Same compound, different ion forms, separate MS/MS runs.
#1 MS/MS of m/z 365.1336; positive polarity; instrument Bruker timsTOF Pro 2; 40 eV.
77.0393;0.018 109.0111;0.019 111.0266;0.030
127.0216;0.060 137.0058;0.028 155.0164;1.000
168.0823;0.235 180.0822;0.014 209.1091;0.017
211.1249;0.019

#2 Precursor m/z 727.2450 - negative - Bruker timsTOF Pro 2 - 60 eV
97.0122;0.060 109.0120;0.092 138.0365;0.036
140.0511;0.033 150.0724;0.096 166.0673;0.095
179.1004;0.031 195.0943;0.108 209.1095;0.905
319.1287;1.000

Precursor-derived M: 364.1263 from 365.1336 as [M+H]+, 364.1261 from 727.2450 as [2M-H]-.
FORMULA	C18H21FN2O3S
FRAGMENTS	from the [M+H]+ precursor, 168.0823 C9H11FNO+, 155.0164 C7H7O2S+, 127.0216 C6H7OS+, 111.0266 C6H7S+
SMILES	s1c(C(=O)O)cc(CN2CCN(c3ccc(F)c(OC)c3)CC2)c1C
NAME	4-{[4-(4-fluoro-3-methoxyphenyl)piperazin-1-yl]methyl}-5-methylthiophene-2-carboxylic acid
